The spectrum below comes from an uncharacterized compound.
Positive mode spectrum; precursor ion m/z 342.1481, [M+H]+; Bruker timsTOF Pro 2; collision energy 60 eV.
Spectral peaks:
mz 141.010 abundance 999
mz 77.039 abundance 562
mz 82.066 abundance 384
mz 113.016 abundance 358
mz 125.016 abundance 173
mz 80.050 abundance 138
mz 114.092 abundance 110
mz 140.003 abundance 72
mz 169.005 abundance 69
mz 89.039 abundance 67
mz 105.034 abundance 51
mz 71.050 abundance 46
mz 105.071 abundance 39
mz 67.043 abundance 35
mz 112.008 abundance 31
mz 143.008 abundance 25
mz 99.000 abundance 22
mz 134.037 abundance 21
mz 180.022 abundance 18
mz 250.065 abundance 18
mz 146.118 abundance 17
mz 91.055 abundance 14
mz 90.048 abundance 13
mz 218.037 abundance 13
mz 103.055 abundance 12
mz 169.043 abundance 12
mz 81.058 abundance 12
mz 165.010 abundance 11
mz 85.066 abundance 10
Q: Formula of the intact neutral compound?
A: C17H24ClNO4
Q: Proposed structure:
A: CCOc1c(Cl)cccc1CC(=O)N1CC(OC)CC1COC
